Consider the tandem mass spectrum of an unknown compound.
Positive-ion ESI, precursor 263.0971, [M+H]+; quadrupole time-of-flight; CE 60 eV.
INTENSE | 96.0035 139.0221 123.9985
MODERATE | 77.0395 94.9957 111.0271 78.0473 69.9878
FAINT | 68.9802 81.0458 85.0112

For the [M+H]+ case the neutral comes to 263.0971 - 1.0073 = 262.0898 Da.
Taking C12H14N4OS from the 24 candidates at 10 ppm (+3.8 ppm error, RDBE 8).
Explaining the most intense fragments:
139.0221 C7H7OS+, loss of C5H8N4
111.0271 C6H7S+, loss of C6H8N4O
96.0035 C5H4S+, loss of C7H11N4O
94.9957 C5H3S+, loss of C7H12N4O
Proposed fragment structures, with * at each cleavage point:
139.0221 *C(=O)c1ccc(CC)s1
111.0271 *c1ccc(CC)s1
96.0035 *Cc1ccc(*)s1
94.9957 *Cc1ccc(*)s1
Final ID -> CCc1ccc(C(=O)NCc2nccc(N)n2)s1 | C12H14N4OS
